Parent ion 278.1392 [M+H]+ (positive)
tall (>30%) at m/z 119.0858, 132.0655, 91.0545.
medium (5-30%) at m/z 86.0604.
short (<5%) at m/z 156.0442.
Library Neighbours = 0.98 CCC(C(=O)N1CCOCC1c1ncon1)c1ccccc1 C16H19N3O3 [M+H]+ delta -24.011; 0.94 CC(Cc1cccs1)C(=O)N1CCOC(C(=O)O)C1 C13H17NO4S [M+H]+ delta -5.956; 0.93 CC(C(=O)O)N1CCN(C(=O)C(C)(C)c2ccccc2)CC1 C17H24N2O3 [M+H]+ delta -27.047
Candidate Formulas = C15H19NO4 (+1.9 ppm), C6H18F3N7S (+8.2 ppm), C15H20ClN3 (-9.6 ppm); 15 CHNOPSFCl formulas within 10 ppm
Formula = C15H19NO4
Precursor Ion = C15H20NO4+
Fragments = 132.0655 C5H10NO3+, 119.0858 C9H11+, 91.0545 C7H7+
Smiles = CCC(C(=O)N1CCOCC1C(=O)O)c1ccccc1
Instrument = Bruker timsTOF Pro 2
Collision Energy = 20 eV
Ccs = 160.4
